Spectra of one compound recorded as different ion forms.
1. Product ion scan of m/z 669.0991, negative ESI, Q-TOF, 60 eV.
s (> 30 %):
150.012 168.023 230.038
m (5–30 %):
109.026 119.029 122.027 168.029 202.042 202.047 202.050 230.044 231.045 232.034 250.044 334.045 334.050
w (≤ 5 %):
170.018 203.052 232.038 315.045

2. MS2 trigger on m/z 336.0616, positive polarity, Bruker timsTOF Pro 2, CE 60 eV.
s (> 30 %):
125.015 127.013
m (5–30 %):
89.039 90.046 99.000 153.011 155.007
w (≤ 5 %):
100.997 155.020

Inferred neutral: 335.0532 from 669.0991 as [2M-H]-; 335.0543 from 336.0616 as [M+H]+
What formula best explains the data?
C14H13ClF3NO3
Peak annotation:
from the [2M-H]- precursor, 250.044 C13H10ClFNO-, 230.038 C13H9ClNO-, 168.029 C5H5F3NO2-, 168.023 C8H7ClNO-, 150.012 C8H5ClN-
Write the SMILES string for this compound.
C1(C(=O)O)CN(C(=O)c2ccc(Cl)c(C)c2)CC1C(F)(F)F
